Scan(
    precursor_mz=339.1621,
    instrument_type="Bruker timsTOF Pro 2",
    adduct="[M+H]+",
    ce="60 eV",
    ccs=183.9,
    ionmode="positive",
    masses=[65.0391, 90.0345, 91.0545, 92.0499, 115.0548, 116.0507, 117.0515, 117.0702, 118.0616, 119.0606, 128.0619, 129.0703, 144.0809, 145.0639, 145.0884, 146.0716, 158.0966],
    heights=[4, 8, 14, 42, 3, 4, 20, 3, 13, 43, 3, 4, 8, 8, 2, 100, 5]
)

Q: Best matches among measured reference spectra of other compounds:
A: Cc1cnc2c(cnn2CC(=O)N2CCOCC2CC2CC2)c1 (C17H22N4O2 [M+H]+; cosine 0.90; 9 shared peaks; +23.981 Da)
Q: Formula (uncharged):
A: C19H19FN4O
Q: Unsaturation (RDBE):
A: 12
Q: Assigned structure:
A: Cc1cnc2c(cnn2CC(=O)N2CCC(F)(c3ccccc3)C2)c1
